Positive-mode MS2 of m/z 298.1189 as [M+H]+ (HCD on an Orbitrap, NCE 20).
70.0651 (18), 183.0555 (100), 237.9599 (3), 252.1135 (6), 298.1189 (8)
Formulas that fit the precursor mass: C16H15N3O3 (+0.9 ppm), C9H15N9OS (-1.4 ppm), C11H18F3N3OS (-2.2 ppm), C8H19N5O5S (+3.1 ppm); 16 CHNOPSFCl formulas within 5 ppm. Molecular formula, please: C16H15N3O3. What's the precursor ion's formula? C16H16N3O3+. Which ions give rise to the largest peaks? 252.1135 C15H14N3O+, 183.0555 C11H7N2O+, 70.0651 C4H8N+. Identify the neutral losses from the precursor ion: CH2O2 (formic acid (or H2O + CO)) to 252.1135. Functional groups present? carboxylic acid; amide; benzene ring; pyrrolidine; pyrimidine. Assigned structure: O=C(O)C1CCCN1C(=O)c1ccc(-c2cncnc2)cc1.
